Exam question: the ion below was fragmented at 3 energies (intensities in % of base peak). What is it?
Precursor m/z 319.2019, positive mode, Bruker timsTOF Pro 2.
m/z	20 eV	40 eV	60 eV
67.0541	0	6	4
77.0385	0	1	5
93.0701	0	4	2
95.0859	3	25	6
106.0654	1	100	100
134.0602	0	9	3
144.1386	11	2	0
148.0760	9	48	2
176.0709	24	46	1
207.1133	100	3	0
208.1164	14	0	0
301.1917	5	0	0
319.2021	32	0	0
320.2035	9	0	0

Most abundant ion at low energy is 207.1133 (C11H15N2O2+); at high energy it is 106.0654 (C7H8N+).
{"adduct": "[M+H]+", "fragments": "207.1133 C11H15N2O2+, 176.0709 C10H10NO2+, 148.0760 C9H10NO+, 144.1386 C8H18NO+, 106.0654 C7H8N+, 95.0859 C7H11+", "formula": "C18H26N2O3", "smiles": "CC(=O)Nc1ccc(CC(=O)N(C)C2CCC(CO)CC2)cc1"}
